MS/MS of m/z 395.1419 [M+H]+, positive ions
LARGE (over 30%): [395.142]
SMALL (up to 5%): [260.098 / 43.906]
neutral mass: 394.1351
candidate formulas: C14H18N8O6 (-0.8 ppm), C22H22N2O3S (-1.2 ppm), C15H19FN8O2S (+2.7 ppm); 74 CHNOPSFCl formulas within 5 ppm
formula: C22H22N2O3S
smiles: CC(=O)c1ccc(OCC(=O)NCc2sc(-c3ccccc3C)nc2C)cc1
instrument: Orbitrap ID-X
collision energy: NCE 20
